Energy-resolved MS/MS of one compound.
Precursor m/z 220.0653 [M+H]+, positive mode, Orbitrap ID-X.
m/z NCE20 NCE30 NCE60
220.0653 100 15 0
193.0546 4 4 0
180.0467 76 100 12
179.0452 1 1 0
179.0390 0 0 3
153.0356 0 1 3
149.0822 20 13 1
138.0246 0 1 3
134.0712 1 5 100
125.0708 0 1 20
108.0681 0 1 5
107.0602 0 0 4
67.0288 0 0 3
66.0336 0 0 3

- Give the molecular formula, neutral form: C9H9N5S
- Predicted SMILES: Cc1cc(C)n2nc(SCC#N)nc2n1
